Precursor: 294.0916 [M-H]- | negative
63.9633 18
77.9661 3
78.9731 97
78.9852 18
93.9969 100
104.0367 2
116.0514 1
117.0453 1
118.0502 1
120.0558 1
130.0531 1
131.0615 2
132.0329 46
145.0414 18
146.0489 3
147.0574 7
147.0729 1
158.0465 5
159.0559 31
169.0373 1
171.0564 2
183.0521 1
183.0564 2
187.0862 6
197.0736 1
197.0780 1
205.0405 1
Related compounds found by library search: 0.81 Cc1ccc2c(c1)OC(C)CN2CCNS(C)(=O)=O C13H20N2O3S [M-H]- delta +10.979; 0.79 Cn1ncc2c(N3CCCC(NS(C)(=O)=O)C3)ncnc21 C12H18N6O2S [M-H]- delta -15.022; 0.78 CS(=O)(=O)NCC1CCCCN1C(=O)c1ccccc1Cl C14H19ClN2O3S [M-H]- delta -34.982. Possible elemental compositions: C13H17N3O3S (-0.6 ppm), C12H19ClFNO4 (+0.7 ppm), C12H22ClNO3S (-6.8 ppm), C9H18F4NO3P (+9.6 ppm); 36 CHNOPSFCl formulas within 10 ppm. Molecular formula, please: C13H17N3O3S. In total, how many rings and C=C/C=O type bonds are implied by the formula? 7. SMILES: CS(=O)(=O)NC1CCCN(c2nccc3occc23)C1. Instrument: Bruker timsTOF Pro 2. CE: 60 eV. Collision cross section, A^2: 166.5.
